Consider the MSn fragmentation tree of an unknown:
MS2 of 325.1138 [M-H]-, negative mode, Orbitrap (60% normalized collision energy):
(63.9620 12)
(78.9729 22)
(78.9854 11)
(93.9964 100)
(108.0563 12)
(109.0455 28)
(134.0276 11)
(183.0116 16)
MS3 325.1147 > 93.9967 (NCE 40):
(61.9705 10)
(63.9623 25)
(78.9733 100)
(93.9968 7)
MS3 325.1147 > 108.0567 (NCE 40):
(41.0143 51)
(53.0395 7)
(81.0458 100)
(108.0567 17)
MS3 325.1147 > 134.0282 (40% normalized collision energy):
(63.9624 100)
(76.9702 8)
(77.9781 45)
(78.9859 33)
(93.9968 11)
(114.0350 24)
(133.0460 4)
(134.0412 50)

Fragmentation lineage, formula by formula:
C14H18FN4O2S- -(C13H14FN3)-> CH4NO2S-
C14H18FN4O2S- -(C9H12FNO2S)-> C5H6N3-
C14H18FN4O2S- -(C10H10FN3)-> C4H8NO2S-
Formula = C14H19FN4O2S
Smiles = Cc1cc(F)ccc1Cn1cc(C(C)(C)NS(C)(=O)=O)nn1
